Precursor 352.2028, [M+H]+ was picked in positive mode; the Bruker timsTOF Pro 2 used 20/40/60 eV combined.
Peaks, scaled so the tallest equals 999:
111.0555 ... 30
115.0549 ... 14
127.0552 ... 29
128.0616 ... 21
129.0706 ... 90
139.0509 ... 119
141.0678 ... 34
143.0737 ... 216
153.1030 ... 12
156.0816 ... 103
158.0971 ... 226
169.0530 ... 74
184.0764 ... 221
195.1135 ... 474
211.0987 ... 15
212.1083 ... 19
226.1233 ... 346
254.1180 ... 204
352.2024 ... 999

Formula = C21H25N3O2
Groups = amide, benzene ring
Smiles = CN(C(=O)CCCc1nc(C(C)(C)C)no1)c1cccc2ccccc12
